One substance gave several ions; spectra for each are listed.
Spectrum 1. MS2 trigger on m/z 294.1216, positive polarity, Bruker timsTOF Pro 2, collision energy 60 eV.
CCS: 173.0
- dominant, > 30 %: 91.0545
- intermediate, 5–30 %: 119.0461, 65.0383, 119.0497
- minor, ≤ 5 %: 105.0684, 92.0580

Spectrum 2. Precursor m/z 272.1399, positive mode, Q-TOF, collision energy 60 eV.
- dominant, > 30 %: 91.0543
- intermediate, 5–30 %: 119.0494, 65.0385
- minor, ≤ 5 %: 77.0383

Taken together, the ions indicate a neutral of 271.1324 from 294.1216 as [M+Na]+; 271.1326 from 272.1399 as [M+H]+.
Formula: C15H17N3O2
Fragments: from the [M+Na]+ precursor, 119.0497 C8H7O+; 119.0461 C6H8NaO+; 91.0545 C7H7+; 65.0383 C5H5+
Smiles: Cc1ccc(C(=O)N2CCCCC2c2ncon2)cc1
